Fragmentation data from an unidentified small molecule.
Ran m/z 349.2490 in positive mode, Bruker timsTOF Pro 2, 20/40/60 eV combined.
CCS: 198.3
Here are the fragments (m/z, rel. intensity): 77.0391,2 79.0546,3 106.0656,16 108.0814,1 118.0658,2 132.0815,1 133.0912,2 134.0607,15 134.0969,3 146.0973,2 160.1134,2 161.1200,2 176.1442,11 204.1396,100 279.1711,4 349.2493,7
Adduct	[M+H]+
Neutral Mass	348.2413
Precursor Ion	C20H33N2O3+
Fragments	279.1711 C15H23N2O3+; 204.1396 C13H18NO+; 176.1442 C12H18N+; 134.0607 C8H8NO+; 106.0656 C7H8N+
Diagnostic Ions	77.0391 = phenyl
Formula	C20H32N2O3
Rdbe	6
Groups	amide; alcohol; aniline nitrogen; benzene ring
Name	N-[2-hydroxy-2-(oxan-4-yl)ethyl]-2-methyl-3-[(3-methylbutan-2-yl)amino]benzamide
Smiles	Cc1c(NC(C)C(C)C)cccc1C(=O)NCC(O)C1CCOCC1
